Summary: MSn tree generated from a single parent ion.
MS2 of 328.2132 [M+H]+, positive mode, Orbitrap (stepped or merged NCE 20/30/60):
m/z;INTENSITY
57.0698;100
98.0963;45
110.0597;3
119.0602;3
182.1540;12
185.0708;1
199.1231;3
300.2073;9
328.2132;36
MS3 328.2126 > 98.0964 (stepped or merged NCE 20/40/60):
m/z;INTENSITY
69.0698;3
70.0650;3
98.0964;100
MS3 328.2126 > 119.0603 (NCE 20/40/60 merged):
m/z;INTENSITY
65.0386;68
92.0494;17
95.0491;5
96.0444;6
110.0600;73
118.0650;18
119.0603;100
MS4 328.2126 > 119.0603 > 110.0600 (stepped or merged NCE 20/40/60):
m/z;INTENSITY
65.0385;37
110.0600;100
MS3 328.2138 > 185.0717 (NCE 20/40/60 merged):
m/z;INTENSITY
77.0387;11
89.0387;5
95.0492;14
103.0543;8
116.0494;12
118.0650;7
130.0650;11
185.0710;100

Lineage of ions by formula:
C18H26N5O+ -(C12H14N4O)-> C6H12N+
C18H26N5O+ -(C11H19N3O)-> C7H7N2+
Give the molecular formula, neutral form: C18H25N5O. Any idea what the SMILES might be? CC(C)(C)C(=O)N1CCC(Cn2cc(-c3ccccn3)nn2)CC1.
